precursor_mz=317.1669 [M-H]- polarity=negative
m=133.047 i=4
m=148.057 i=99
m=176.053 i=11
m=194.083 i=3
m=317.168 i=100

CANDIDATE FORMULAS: C18H23FN2O2 (-0.6 ppm), C15H27ClF4 (+1.4 ppm), C14H19FN8 (+7.9 ppm); 25 CHNOPSFCl formulas within 10 ppm
FORMULA: C18H23FN2O2
SMILES: CC1(C)C(NC(=O)NC2CCc3ccc(F)cc32)C2CCOC21
INSTRUMENT: Bruker timsTOF Pro 2
COLLISION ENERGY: 20 eV
CCS: 180.3
